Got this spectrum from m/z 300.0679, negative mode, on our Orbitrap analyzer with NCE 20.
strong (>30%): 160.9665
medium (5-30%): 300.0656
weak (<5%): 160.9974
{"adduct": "[M-H]-", "candidate_formulas": "C9H20NO6PS (+0.9 ppm), C13H17Cl2N3O (+1.0 ppm), C12H17ClN3O2P (+1.6 ppm), C12H11N7OS (+2.0 ppm); 27 CHNOPSFCl formulas within 5 ppm", "formula": "C13H17Cl2N3O", "precursor_ion": "C13H16Cl2N3O-", "rdbe": "6", "groups": "urea; pyridine; aryl chloride", "smiles": "O=C(Nc1cc(Cl)nc(Cl)c1)NC1CCCCCC1"}
